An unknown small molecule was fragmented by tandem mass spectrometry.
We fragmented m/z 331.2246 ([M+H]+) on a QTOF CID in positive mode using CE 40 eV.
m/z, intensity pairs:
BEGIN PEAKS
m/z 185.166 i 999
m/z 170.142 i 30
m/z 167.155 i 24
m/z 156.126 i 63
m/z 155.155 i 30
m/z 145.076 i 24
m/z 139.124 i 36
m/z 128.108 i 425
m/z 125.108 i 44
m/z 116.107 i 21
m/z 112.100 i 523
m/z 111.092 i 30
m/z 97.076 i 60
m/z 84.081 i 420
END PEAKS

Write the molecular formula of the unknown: C17H26N6O
Inferred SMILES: c1(C(C)N2CCN(C(CC)CO)CC2)nnnn1-c1ccccc1
